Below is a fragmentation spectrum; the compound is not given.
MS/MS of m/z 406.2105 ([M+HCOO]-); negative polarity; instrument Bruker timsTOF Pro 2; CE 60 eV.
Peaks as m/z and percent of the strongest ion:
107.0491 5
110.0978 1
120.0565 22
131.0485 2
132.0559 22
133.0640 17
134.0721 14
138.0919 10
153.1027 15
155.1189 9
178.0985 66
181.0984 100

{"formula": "C18H27N5O3", "smiles": "C1CCCC(C(N)=O)C(NC(=O)Nc2ccc(N3CCOCC3)nc2)C1"}
